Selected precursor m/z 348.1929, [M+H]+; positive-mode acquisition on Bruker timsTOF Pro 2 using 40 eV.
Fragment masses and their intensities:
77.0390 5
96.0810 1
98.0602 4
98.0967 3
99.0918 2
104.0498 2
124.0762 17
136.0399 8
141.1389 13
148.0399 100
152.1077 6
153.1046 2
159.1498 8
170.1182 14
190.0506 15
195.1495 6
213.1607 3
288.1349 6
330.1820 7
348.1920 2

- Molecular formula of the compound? C18H25N3O4
- Inferred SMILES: CCC(O)CN1CCN(C(=O)CCn2c(=O)oc3ccccc32)CC1
